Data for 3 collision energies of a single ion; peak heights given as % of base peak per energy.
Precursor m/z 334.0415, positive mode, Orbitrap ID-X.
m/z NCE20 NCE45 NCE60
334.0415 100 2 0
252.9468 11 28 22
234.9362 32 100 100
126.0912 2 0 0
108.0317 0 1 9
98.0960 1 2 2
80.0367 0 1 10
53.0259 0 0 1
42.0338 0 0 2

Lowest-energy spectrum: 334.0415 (C11H17IN3O+) on top. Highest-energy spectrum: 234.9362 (C5H4IN2O+) on top.
State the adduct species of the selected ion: [M+H]+
Peak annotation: 234.9362 C5H4IN2O+, 80.0367 C4H4N2+
Assigned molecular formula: C11H16IN3O
Putative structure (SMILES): Cn1cc(I)c(C(=O)N2CCCCCC2)n1
